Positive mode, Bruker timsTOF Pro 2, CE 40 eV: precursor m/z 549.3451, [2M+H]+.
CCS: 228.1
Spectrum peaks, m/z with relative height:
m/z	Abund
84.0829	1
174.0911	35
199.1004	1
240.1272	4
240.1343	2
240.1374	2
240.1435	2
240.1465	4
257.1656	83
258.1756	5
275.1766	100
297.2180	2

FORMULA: C16H22N2O2
GROUPS: lactam; alcohol; secondary amine; benzene ring
SMILES: O=C1CCCN1c1cccc(CNCC2(O)CCC2)c1
NAME: 1-[3-({[(1-hydroxycyclobutyl)methyl]amino}methyl)phenyl]pyrrolidin-2-one
